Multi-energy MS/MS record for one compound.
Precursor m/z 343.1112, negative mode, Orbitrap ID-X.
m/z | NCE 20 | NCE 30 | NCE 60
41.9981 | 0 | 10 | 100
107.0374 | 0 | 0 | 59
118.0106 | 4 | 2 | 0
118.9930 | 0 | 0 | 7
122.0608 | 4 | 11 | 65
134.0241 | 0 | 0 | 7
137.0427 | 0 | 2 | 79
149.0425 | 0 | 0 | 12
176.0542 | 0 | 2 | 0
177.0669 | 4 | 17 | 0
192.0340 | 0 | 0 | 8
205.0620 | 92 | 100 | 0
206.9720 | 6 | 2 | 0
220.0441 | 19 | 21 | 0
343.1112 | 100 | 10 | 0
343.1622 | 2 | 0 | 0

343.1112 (C18H19N2O3S-) rules the low-energy spectrum, and 41.9981 (CNO-) rules the high-energy one.
Which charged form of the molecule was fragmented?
[M-H]-
Based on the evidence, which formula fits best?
C18H20N2O3S
Resolved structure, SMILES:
COc1cccc(NC(=O)CNC(=O)c2cc3c(s2)CCCC3)c1
